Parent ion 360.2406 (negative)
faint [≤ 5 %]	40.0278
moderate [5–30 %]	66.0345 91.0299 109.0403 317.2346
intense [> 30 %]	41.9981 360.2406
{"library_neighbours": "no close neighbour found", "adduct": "[M-H]-", "neutral_mass": "361.2478", "candidate_formulas": "C19H31N5O2 (+0.3 ppm), C19H39NOS2 (+1.6 ppm), C14H32ClN9 (+2.6 ppm), C16H32FN5O3 (-2.9 ppm), C14H31F4N5O (+3.9 ppm); 8 CHNOPSFCl formulas within 5 ppm", "formula": "C19H31N5O2", "fragments": "109.0403 C5H5N2O-, 66.0345 C4H4N-, 41.9981 CNO-", "diagnostic_ions": "41.9981 = cyanate", "smiles": "CN1CCC(N2CCC(CCNC(=O)c3ccc(C(N)=O)[nH]3)CC2)CC1", "instrument": "Orbitrap ID-X", "collision_energy": "merged NCE 20/45/60"}
